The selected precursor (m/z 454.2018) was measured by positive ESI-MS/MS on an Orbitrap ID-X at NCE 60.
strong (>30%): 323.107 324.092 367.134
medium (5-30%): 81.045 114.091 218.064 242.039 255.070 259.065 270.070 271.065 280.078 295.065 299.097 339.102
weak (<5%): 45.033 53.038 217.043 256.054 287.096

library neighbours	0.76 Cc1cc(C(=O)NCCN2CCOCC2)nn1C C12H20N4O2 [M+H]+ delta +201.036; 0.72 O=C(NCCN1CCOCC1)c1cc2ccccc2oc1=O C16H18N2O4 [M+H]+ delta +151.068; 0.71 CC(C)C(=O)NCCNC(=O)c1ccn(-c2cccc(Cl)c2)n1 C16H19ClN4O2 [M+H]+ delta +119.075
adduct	[M+H]+
neutral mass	453.1947
formula	C22H27N7O2S
rdbe	13
groups	lactam; tertiary amine; morpholine; thiophene; pyrazole; pyrimidine
smiles	Cn1nccc1Nc1nccc(-c2cc3c(s2)C(C)(C)N(CCN2CCOCC2)C3=O)n1
